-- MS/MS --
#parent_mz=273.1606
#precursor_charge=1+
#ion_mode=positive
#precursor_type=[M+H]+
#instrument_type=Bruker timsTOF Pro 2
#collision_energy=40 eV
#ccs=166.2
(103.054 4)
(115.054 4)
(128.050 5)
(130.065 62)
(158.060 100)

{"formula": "C16H20N2O2", "groups": "secondary amine; benzene ring; pyridine", "smiles": "Oc1nc2ccccc2cc1CNCCC1CCCO1"}
